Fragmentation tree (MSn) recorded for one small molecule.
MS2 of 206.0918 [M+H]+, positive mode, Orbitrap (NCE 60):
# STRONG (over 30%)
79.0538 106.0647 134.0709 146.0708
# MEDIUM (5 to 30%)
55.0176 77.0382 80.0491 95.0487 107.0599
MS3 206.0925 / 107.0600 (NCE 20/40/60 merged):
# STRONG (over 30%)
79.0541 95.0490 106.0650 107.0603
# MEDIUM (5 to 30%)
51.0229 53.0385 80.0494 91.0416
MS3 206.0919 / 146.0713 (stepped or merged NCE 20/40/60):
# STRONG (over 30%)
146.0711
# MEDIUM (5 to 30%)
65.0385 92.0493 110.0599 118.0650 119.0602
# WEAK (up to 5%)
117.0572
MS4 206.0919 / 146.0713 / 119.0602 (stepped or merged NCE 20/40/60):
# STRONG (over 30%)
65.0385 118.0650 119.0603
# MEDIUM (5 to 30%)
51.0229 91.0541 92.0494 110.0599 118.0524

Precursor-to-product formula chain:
C10H12N3O2+, minus C2H4O2 gives C8H8N3+, minus CHN gives C7H7N2+
Question: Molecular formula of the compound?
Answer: C10H11N3O2
Question: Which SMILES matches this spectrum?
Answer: Cc1cnc2nn(CCC(=O)O)cc2c1
